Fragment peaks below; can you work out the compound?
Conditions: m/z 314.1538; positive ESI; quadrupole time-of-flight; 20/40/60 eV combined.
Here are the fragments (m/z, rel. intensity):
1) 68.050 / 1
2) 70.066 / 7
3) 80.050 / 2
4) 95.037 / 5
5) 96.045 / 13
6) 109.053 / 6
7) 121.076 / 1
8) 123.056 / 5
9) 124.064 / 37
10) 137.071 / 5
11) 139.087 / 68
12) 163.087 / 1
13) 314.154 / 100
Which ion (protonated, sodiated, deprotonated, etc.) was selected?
[M+H]+
Exact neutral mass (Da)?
313.1460
Which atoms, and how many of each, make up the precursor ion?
C14H24N3O3S+
Fragment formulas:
139.087 C7H11N2O+, 137.071 C7H9N2O+, 124.064 C6H8N2O+, 123.056 C6H7N2O+, 109.053 C6H7NO+, 96.045 C5H6NO+, 95.037 C5H5NO+, 70.066 C4H8N+
Peak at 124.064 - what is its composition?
C6H8N2O+
Which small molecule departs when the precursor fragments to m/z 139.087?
C7H13NO2S
Characteristic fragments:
70.066 = pyrrolinium (proline/pyrrolidine immonium)
Deduce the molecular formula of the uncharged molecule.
C14H23N3O3S
RDBE:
5
Please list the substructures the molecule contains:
aniline nitrogen; sulfonamide; pyridine; pyrrolidine
SMILES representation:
CCCS(=O)(=O)N1CCC(Oc2cccnc2N(C)C)C1
